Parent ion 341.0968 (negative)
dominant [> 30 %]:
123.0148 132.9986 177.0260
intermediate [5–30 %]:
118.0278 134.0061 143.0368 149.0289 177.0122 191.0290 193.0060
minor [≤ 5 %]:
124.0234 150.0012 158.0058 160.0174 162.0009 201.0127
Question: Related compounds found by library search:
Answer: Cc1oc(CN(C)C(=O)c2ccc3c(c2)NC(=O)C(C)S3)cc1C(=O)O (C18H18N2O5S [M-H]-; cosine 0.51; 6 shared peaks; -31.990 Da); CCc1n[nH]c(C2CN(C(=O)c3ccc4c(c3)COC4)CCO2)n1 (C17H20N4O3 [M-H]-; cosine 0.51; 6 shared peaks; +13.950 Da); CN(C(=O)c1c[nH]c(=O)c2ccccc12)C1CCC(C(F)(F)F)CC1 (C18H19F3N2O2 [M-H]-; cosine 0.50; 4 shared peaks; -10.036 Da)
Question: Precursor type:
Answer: [M-H]-
Question: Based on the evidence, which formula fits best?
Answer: C18H18N2O3S
Question: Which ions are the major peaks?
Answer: 191.0290 C9H7N2OS-, 177.0260 C9H7NOS-, 143.0368 C9H5NO-, 134.0061 C7H4NS-, 123.0148 C6H5NS-
Question: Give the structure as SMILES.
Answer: COc1ccc(CNC(=O)c2ccc3c(c2)NC(=O)C(C)S3)cc1
Question: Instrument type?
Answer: Bruker timsTOF Pro 2
Question: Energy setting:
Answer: 60 eV
Question: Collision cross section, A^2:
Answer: 193.7
